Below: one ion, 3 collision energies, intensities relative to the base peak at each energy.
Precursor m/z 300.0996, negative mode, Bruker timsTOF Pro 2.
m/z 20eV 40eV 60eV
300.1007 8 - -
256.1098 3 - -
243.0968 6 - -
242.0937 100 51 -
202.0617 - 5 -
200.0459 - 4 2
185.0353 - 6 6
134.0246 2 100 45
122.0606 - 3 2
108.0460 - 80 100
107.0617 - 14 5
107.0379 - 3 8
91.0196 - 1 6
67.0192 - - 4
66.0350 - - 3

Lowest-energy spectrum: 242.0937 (C13H12N3O2-) on top. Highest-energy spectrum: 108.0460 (C6H6NO-) on top.
1. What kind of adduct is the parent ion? [M-H]-
2. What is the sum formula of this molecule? C15H15N3O4
3. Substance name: 2-[3-(1-cyclopropyl-1H-pyrazole-4-amido)phenoxy]acetic acid
4. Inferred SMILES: OC(=O)COc1cccc(NC(=O)c2cnn(C3CC3)c2)c1
